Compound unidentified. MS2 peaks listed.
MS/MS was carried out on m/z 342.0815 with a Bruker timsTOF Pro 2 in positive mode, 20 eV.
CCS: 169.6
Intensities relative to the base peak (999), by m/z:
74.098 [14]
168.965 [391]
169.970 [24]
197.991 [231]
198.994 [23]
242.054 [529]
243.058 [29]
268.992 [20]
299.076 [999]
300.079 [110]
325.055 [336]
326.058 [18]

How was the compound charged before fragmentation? [M+H]+. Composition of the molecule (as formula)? C14H20BrN3O2. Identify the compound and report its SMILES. c1ccc(CN(CC(C)C)C(=O)CNC(N)=O)c(Br)c1. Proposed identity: N-[(2-bromophenyl)methyl]-2-(carbamoylamino)-N-(2-methylpropyl)acetamide.
